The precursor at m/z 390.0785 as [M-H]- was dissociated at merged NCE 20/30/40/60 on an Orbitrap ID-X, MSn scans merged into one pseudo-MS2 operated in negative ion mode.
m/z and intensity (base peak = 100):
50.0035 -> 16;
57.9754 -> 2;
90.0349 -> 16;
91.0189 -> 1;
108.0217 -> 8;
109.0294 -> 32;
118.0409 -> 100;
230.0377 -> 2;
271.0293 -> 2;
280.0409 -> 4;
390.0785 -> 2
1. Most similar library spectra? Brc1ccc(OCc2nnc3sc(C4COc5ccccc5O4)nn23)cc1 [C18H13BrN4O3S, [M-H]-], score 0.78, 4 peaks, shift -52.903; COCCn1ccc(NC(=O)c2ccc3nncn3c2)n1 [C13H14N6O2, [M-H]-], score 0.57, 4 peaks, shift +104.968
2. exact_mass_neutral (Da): 391.0851
3. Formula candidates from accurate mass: C16H22ClNO6S (+0.4 ppm), C18H13N7O2S (+1.6 ppm), C13H21Cl2F2N3O4 (-5.0 ppm); 77 CHNOPSFCl formulas within 5 ppm
4. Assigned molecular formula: C18H13N7O2S
5. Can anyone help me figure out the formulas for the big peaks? 118.0409 C6H4N3-, 109.0294 C6H5O2-, 108.0217 C6H4O2-
6. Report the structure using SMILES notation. c1ccc2c(c1)OCC(c1nn3c(Cn4nnc5ccccc54)nnc3s1)O2
